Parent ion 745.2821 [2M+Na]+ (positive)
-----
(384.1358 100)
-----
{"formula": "C18H23N3O3S", "instrument": "Bruker timsTOF Pro 2", "collision_energy": "40 eV", "ccs": "267.6"}
